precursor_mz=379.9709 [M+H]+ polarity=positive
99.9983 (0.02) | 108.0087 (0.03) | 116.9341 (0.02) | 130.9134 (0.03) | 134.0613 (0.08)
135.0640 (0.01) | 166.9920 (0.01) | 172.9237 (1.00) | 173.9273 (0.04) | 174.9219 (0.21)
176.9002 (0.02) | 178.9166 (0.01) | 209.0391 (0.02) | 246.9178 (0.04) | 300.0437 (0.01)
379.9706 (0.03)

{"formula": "C14H10BrN3O3S", "smiles": "COc1ccc(-c2nsc(NC(=O)c3ccoc3Br)n2)cc1", "instrument": "Bruker timsTOF Pro 2", "collision_energy": "40 eV", "ccs": "174.5"}
